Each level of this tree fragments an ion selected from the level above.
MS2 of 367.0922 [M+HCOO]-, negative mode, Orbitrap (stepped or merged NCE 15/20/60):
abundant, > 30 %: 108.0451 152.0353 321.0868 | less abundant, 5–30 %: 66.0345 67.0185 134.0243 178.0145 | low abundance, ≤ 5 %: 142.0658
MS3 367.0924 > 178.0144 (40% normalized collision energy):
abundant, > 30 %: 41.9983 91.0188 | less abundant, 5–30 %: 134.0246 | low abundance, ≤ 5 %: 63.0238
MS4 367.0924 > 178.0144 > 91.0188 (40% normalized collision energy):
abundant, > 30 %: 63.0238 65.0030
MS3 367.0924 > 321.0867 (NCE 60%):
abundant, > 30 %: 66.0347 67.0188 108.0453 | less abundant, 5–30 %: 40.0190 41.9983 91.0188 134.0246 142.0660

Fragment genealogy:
C19H15N2O6- -(C11H11NO2)-> C8H4NO4- -(C2HNO3)-> C6H3O-
C19H15N2O6- -(CH2O2)-> C18H13N2O4-
FORMULA	C18H14N2O4
NAME	FzM1.8
SMILES	O=C(Nc1cc(O)cc(C(=O)O)c1)Nc1ccc2ccccc2c1
